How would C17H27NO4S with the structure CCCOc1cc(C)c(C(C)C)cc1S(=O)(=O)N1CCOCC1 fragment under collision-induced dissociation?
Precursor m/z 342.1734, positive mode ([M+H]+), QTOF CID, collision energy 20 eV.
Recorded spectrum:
big peaks (over 30%): 342.1733 [C17H28NO4S+], 197.0638 [C10H13O2S+]
mid-size peaks (5 to 30%): 300.1265 [C14H22NO4S+], 255.1053 [C13H19O3S+], 237.0947 [C13H17O2S+], 199.0607, 195.0478 [C10H11O2S+], 193.0686 [C11H13OS+], 181.0687 [C10H13OS+], 88.0757 [C4H10NO+], 86.0602 [C4H8NO+]
small peaks (up to 5%): 258.0797 [C11H16NO4S+], 213.0587 [C10H13O3S+], 192.1512 [C13H20O+], 177.0912, 149.0964 [C10H13O+]
CCS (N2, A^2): 180.0
